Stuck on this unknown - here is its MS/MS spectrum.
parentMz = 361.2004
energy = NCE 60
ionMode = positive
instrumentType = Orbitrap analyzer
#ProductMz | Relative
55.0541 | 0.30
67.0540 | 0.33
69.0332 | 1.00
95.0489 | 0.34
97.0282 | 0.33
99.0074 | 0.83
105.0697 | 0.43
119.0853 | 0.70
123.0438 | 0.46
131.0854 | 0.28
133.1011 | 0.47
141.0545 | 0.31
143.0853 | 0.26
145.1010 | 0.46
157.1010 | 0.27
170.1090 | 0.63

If [M+H]+ is correct, the neutral compound is 361.2004 - 1.0073 = 360.1931 Da.
Filtering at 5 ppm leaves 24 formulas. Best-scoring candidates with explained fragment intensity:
C19H30F2O2S -0.9 ppm, 84%
C15H29N4O4P +1.3 ppm, 93%
C21H28O5 -1.5 ppm, 100%
C14H25FN6O4 +2.8 ppm, 93%
C14H28N6O3S -3.4 ppm, 84%
C21H28O5 is favoured by the fragmentation data (-1.5 ppm; RDBE 8).
Fragment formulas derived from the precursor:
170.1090 C13H14+, loss of C8H15O5
145.1010 C11H13+, loss of C10H16O5
133.1011 C10H13+, loss of C11H16O5
123.0438 C7H7O2+, loss of C14H22O3
119.0853 C9H11+, loss of C12H18O5
99.0074 C4H3O3+, loss of C17H26O2
69.0332 C4H5O+, loss of C17H24O4
Assign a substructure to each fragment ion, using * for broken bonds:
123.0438 *CC1=C(*)OC(C)CC1=O
69.0332 *C(=O)CC(*)C
Conclusion: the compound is CC12C(=O)C3OC3C(C)(C)C1CCC1(C)OC3=C(CC12)C(=O)CC(C)O3, formula C21H28O5.
What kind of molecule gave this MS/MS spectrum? Organoheterocyclic compounds > Naphthopyrans
